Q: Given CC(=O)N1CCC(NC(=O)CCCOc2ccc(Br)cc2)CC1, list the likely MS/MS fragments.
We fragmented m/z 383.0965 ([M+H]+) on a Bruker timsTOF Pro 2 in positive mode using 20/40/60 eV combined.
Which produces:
Product m/z & rel. int. & label \\
143.1190 & 100 & C7H15N2O+ \\
126.0922 & 95 & C7H12NO+ \\
84.0813 & 94 & C5H10N+ \\
383.0972 & 60 & C17H24BrN2O3+ \\
211.1450 & 44 & C11H19N2O2+ \\
69.0338 & 12 & C4H5O+ \\
240.9864 & 8 & C10H10BrO2+ \\
144.0580 & 7 & C10H8O+ \\
184.9610 & 7 & C7H6BrO+ \\
134.0731 & 5 & C9H10O+ \\
Ion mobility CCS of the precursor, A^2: 181.2
